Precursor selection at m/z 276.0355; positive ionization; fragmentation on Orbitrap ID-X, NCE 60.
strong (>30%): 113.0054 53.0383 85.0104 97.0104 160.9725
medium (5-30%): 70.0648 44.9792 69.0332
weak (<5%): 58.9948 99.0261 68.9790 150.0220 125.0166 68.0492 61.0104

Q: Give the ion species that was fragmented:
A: [M+H]+
Q: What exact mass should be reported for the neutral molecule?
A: 275.0286
Q: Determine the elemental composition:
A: C10H13NO4S2
Q: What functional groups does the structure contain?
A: carboxylic acid; sulfonamide; pyrrolidine; thiophene
Q: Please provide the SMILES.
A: s1c(C)ccc1S(=O)(=O)N1CCCC1C(=O)O
